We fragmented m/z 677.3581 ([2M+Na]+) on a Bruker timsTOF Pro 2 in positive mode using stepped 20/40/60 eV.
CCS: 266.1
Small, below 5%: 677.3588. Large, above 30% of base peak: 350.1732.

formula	C20H25NO3
